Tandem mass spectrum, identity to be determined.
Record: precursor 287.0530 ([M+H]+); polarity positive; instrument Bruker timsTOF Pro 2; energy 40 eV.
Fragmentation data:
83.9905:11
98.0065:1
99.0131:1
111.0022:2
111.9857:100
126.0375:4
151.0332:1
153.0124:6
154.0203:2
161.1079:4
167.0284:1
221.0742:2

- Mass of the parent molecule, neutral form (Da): 286.0446
- Parent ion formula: C11H15N2O3S2+
- m/z 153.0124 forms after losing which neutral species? C5H10O2S
- What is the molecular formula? C11H14N2O3S2
- Index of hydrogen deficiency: 6
- Annotated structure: c1nc(C(=O)N(CC=C)C2CCS(=O)(=O)C2)cs1
